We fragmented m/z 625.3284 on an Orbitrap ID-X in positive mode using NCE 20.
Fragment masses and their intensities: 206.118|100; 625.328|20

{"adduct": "[M+H]+", "neutral_mass": "624.3199", "candidate_formulas": "C27H49FN4O9S (+1.1 ppm), C38H44N2O6 (+1.9 ppm), C30H55Cl2N2O5P (-2.3 ppm), C32H55Cl2FO4S (+4.7 ppm); 253 CHNOPSFCl formulas within 5 ppm", "formula": "C38H44N2O6", "class": "Organoheterocyclic compounds > Isoquinolines and derivatives > Benzylisoquinolines", "smiles": "COc1ccc(CC2c3cc(Oc4cc(CC5c6cc(OC)c(OC)cc6CCN5C)ccc4O)c(OC)cc3CCN2C)cc1", "name": "Neferine"}
